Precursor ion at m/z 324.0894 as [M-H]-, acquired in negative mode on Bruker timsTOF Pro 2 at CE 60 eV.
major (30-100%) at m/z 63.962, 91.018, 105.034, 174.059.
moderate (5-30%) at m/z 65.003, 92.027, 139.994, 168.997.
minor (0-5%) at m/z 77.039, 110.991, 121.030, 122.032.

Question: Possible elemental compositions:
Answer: C10H19F4NO4S (-1.3 ppm), C15H16FNO6 (+1.6 ppm), C12H21Cl2N3O3 (+2.1 ppm), C15H19NO5S (-5.3 ppm), C13H13F2N5O3 (-6.1 ppm); 58 CHNOPSFCl formulas within 10 ppm
Question: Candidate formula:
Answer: C15H19NO5S
Question: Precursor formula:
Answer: C15H18NO5S-
Question: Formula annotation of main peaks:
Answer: 174.059 C7H12NO2S-, 91.018 C6H3O-, 63.962 O2S-
Question: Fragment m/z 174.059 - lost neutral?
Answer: C8H6O3
Question: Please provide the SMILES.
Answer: C=CC1CCN(S(=O)(=O)c2ccc(C(=O)O)cc2OC)CC1
Question: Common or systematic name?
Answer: 4-[(4-ethenylpiperidin-1-yl)sulfonyl]-3-methoxybenzoic acid
